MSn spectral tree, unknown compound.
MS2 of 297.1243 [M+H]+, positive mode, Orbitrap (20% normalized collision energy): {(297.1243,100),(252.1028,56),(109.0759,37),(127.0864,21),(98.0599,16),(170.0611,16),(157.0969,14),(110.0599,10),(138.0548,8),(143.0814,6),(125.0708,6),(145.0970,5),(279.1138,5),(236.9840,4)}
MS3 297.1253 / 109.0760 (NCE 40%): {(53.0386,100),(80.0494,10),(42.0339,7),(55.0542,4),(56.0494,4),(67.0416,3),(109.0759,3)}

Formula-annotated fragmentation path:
C14H18FN2O4+, minus C8H9FO4 gives C6H9N2+
Give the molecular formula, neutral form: C14H17FN2O4
Identify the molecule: 1-[2-(2-fluorophenoxy)acetyl]-4-hydroxypiperidine-4-carboxamide
What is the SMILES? NC(=O)C1(O)CCN(C(=O)COc2ccccc2F)CC1
